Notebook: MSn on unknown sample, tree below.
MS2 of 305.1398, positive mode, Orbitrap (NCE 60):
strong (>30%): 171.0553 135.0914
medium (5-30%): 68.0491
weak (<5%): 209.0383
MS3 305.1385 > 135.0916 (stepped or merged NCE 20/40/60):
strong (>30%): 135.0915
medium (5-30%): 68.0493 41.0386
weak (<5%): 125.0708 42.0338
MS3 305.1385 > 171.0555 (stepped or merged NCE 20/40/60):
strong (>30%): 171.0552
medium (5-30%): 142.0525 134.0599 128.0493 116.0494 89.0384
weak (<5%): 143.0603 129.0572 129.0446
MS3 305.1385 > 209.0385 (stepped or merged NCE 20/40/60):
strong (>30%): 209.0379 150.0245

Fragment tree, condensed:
C18H17N4O+ -(C10H6N2O)-> C8H11N2+
C18H17N4O+ -(C8H10N2)-> C10H7N2O+
Which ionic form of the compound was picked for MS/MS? [M+H]+
Neutral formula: C18H16N4O
Molecular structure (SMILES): Cc1cc(C(=O)Nc2cccc3ncccc23)nc(C2CC2)n1
